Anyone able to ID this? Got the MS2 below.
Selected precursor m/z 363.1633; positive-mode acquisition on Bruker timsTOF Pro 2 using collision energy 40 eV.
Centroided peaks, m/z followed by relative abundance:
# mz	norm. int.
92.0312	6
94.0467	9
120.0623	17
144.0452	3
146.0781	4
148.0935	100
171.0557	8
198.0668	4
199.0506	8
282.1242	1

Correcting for [M+H]+, the parent compound comes out at 363.1633 - 1.0073 = 362.1560 Da.
Accurate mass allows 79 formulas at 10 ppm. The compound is C18H20F2N4O2 (+1.6 ppm, 10 rings plus double bonds).
Major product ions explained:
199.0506 C11H7N2O2+, loss of C7H14F2N2
171.0557 C10H7N2O+, loss of C8H14F2N2O
148.0935 C7H12F2N+, loss of C11H9N3O2
146.0781 C7H10F2N+, loss of C11H11N3O2
120.0623 C5H8F2N+, loss of C13H13N3O2
94.0467 C3H6F2N+, loss of C15H15N3O2
92.0312 C3H4F2N+, loss of C15H17N3O2
Confirmed: O=C(NC1CCN(CC(F)F)CC1)c1cnc(Oc2ccccc2)cn1 (C18H20F2N4O2).
